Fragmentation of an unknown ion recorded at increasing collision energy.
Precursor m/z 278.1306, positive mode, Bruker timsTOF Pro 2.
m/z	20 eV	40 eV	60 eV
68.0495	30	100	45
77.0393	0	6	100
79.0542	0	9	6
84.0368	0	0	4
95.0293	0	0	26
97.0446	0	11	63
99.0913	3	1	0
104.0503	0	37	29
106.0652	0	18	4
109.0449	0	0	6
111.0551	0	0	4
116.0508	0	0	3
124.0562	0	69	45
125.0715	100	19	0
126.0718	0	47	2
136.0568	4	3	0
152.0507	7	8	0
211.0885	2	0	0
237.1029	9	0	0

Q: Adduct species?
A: [M+H]+
Q: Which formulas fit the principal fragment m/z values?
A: 126.0718 C7H9FN+, 125.0715 C6H9N2O+, 124.0562 C7H7FN+, 106.0652 C7H8N+, 97.0446 C6H6F+, 95.0293 C6H4F+, 68.0495 C4H6N+
Q: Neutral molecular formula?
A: C14H16FN3O2
Q: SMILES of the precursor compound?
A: Cc1cccc(NC(=O)C(=O)N(C)C(C)CC#N)c1F
